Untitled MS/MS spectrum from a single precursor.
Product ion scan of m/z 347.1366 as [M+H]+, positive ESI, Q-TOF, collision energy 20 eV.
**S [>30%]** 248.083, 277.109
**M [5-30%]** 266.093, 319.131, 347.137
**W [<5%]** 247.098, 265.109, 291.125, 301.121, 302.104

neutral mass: 346.1291
formula: C17H14N8O
rdbe: 15
name: 1,5-diphenyl-N-[(1H-1,2,3,4-tetrazol-5-yl)methyl]-1H-1,2,4-triazole-3-carboxamide
smiles: O=C(NCc1nnn[nH]1)c1nc(-c2ccccc2)n(-c2ccccc2)n1
